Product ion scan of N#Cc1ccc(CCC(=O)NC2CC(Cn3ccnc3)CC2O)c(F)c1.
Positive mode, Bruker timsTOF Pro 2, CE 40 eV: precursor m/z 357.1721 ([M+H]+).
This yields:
357.1736 / 85 = C19H22FN4O2+, 289.1347 / 117 = C16H18FN2O2+, 193.0781 / 687 = C10H10FN2O+, 148.0569 / 571 = C9H7FN+, 134.0412 / 48 = C8H5FN+, 128.0519 / 26, 114.0917 / 133 = C6H12NO+, 97.0653 / 227 = C6H9O+, 96.0815 / 999 = C6H10N+, 81.0572 / 98, 80.0499 / 38 = C5H6N+, 79.0548 / 229, 77.0398 / 137, 69.0458 / 89 = C3H5N2+
